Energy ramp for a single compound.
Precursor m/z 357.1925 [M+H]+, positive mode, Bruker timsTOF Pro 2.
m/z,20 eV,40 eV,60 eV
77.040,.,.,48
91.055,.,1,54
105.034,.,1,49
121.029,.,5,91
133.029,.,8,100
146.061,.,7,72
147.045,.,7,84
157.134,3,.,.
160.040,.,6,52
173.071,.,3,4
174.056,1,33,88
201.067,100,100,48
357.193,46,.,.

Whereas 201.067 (C11H9N2O2+) is the most intense fragment under gentle conditions, 133.029 (C8H5O2+) prevails under harsh ones.
Key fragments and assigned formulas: 201.067 C11H9N2O2+; 174.056 C10H8NO2+; 160.040 C9H6NO2+; 147.045 C9H7O2+; 146.061 C9H8NO+; 133.029 C8H5O2+; 121.029 C7H5O2+; 105.034 C7H5O+. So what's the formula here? C19H24N4O3. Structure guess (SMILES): Cn1cc(Oc2ccccc2C(=O)N2CCN(C3CCOC3)CC2)cn1. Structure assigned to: 1-{2-[(1-methyl-1H-pyrazol-4-yl)oxy]benzoyl}-4-(oxolan-3-yl)piperazine.
